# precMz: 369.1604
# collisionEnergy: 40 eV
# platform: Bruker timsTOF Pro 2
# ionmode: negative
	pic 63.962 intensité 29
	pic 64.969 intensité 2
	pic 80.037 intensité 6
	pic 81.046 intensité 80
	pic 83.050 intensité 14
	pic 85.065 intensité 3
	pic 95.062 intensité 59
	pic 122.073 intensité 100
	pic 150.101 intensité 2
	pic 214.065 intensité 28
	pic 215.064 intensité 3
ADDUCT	[M-H]-
CANDIDATE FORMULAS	C16H26N4O4S (+0.5 ppm), C14H28FN2O6P (+2.1 ppm), C17H22N8S (-3.1 ppm), C21H23FN2O3 (-4.3 ppm); 72 CHNOPSFCl formulas within 10 ppm
FORMULA	C16H26N4O4S
FRAGMENTS	214.065 C8H12N3O2S-, 122.073 C6H8N3-, 95.062 C5H7N2-, 83.050 C5H7O-, 81.046 C4H5N2-, 63.962 O2S-
SMILES	c1nn(C)cc1C1CS(=O)(=O)CCN1C(=O)NCCOC1CCCC1
